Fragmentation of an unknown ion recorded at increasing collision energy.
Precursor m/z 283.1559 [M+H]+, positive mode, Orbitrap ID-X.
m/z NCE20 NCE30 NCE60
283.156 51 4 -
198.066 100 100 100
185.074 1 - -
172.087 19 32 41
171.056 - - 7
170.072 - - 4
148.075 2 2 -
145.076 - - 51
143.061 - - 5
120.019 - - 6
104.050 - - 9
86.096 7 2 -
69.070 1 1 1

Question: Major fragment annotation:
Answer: 198.066 C11H8N3O+, 172.087 C10H10N3+
Question: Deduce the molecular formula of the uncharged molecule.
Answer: C16H18N4O
Question: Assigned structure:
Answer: CC1(NC(=O)Nc2cnc(-c3ccccc3)nc2)CCC1
